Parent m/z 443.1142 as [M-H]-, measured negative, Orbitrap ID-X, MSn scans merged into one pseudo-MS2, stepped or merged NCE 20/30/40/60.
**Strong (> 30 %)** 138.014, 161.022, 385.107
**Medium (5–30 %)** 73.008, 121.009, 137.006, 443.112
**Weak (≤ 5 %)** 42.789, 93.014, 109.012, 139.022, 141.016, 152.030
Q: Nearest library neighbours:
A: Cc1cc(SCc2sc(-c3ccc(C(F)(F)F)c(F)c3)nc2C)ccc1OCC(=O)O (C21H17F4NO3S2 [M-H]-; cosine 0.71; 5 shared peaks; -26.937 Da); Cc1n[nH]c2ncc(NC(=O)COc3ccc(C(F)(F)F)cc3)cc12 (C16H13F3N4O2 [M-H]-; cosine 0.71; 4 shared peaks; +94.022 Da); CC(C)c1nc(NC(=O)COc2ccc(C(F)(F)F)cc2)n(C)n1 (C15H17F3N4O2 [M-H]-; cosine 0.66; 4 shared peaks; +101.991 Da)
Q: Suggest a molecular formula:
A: C21H23F3O5S
Q: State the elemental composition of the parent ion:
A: C21H22F3O5S-
Q: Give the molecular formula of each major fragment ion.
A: 385.107 C19H20F3O3S-; 161.022 C7H4F3O-; 138.014 C7H6OS-
Q: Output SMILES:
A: CCOC(COc1ccc(C(F)(F)F)cc1)CSc1ccc(OCC(=O)O)c(C)c1
Q: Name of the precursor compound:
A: Seladelpar
